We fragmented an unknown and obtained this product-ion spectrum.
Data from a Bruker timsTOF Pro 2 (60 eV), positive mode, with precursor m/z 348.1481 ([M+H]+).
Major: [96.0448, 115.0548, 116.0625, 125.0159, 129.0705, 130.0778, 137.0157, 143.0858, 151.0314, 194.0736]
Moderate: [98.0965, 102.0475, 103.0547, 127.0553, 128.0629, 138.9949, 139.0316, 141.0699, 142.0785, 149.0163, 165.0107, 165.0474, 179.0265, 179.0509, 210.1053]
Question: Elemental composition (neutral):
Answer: C18H22ClN3O2
Question: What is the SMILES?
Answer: Cc1ocnc1CNC(=O)N1CCC(C)(c2ccc(Cl)cc2)CC1
Question: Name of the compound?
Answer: 4-(4-chlorophenyl)-4-methyl-N-[(5-methyl-1,3-oxazol-4-yl)methyl]piperidine-1-carboxamide
